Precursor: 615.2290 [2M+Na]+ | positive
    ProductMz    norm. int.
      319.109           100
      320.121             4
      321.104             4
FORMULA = C14H20N2O3S
FRAGMENTS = 319.109 C14H20N2NaO3S+
INSTRUMENT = Bruker timsTOF Pro 2
COLLISION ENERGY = 60 eV
CCS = 240.3
